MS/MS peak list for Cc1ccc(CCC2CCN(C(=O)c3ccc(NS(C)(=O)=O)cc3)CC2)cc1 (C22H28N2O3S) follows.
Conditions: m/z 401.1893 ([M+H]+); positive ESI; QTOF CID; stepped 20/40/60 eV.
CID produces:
- low: 92.0501 202.1598 203.1186 204.1260 217.1342 321.1971 322.2040
- mid: 91.0430 105.0704 119.0371 204.1754
- high: 120.0449 198.0227 401.1915
